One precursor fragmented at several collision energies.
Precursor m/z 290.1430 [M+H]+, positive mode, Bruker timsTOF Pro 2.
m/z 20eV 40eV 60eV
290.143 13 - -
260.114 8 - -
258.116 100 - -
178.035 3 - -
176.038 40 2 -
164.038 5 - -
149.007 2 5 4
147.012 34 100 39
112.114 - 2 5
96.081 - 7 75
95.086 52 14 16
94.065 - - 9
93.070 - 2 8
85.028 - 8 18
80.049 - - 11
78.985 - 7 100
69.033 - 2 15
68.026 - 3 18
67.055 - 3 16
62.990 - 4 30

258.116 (C12H20NO3S+) rules the low-energy spectrum, and 78.985 (CH3O2S+) rules the high-energy one.
{"fragments": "258.116 C12H20NO3S+; 176.038 C6H10NO3S+; 147.012 C5H7O3S+; 96.081 C6H10N+; 95.086 C7H11+; 80.049 C5H6N+; 78.985 CH3O2S+; 69.033 C4H5O+", "formula": "C13H23NO4S", "smiles": "COC1CCN(C(=O)C2(S(C)(=O)=O)CC2)CC1(C)C", "name": "1-(1-methanesulfonylcyclopropanecarbonyl)-4-methoxy-3,3-dimethylpiperidine"}
